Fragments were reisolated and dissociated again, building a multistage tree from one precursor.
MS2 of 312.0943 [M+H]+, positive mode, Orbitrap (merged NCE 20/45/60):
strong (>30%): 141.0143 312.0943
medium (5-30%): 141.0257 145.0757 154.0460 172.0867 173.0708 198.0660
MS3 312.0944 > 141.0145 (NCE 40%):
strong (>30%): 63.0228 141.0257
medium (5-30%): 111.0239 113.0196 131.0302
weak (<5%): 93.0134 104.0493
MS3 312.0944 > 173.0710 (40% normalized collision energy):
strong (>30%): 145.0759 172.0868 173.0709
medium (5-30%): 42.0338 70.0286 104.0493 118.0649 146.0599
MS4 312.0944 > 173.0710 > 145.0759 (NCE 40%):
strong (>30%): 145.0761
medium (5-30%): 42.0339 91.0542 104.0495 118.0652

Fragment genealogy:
C17H12F2N3O+ -(C10H9N3)-> C7H3F2O+
Q: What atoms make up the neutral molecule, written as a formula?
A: C17H11F2N3O
Q: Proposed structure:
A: C(=O)(Nc1cnc(-c2ccccc2)nc1)c1ccc(F)c(F)c1
